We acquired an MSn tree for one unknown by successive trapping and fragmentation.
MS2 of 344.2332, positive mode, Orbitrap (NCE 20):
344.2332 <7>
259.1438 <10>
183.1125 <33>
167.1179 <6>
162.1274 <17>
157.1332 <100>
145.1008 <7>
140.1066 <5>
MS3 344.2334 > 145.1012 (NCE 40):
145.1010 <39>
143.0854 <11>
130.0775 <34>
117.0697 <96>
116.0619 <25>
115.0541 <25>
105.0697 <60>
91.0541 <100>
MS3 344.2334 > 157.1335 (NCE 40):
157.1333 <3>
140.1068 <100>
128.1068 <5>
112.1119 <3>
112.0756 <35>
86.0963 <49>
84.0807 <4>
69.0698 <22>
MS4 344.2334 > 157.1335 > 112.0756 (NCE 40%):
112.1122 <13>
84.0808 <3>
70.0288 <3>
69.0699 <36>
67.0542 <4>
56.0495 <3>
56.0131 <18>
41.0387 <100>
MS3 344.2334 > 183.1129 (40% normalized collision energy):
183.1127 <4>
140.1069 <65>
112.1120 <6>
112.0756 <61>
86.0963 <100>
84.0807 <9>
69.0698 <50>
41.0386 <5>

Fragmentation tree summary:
C20H30N3O2+ -(C9H17N3O2)-> C11H13+
C20H30N3O2+ -(C12H13NO)-> C8H17N2O+ -(C2H7N)-> C6H10NO+
C20H30N3O2+ -(C11H15N)-> C9H15N2O2+
ADDUCT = [M+H]+
FORMULA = C20H29N3O2
SMILES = O=C(NCCC(=O)N1CCCCC1)NCC1CCCc2ccccc21
